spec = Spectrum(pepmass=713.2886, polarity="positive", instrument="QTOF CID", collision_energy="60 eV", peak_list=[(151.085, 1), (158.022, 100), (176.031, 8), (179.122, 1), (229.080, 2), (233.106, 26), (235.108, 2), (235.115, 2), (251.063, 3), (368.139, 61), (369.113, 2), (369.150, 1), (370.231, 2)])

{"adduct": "[2M+Na]+", "formula": "C18H20FN3O3", "groups": "amide; benzene ring; pyridine; aryl fluoride", "smiles": "Cc1ccc(C(=O)N(CC(=O)Nc2ccc(F)cc2)C(C)C)c(=O)[nH]1", "name": "N-(4-fluorophenyl)-2-[1-(6-methyl-2-oxo-1,2-dihydropyridin-3-yl)-N-(propan-2-yl)formamido]acetamide"}
